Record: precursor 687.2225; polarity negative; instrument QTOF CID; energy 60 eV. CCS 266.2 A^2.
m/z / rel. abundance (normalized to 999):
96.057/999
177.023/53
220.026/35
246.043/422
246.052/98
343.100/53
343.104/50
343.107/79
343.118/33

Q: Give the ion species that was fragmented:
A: [2M-H]-
Q: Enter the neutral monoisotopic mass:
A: 344.1152
Q: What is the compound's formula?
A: C16H17ClN6O
Q: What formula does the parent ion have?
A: C32H33Cl2N12O2-
Q: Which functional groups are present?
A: amide, benzene ring, pyrazole, aryl chloride
Q: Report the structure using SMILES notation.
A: n1cn(CCNC(=O)c2cc(-c3ccccc3Cl)[nH]n2)c(CC)n1
Q: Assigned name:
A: 5-(2-chlorophenyl)-N-[2-(3-ethyl-4H-1,2,4-triazol-4-yl)ethyl]-1H-pyrazole-3-carboxamide
